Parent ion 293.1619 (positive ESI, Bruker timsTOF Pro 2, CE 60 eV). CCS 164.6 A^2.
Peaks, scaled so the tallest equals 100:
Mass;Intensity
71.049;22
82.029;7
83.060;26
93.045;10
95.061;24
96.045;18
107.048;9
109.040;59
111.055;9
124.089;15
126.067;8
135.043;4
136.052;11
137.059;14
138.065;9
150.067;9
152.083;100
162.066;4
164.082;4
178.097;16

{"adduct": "[M+H]+", "neutral_mass": "292.1535", "precursor_ion": "C14H21N4O3+", "fragments": "178.097 C9H12N3O+; 152.083 C7H10N3O+; 124.089 C6H10N3+; 109.040 C5H5N2O+; 96.045 C5H6NO+; 95.061 C5H7N2+; 83.060 C4H7N2+; 71.049 C4H7O+", "formula": "C14H20N4O3", "smiles": "COc1ccnc(N2CCN(C(=O)C3CCCO3)CC2)n1"}
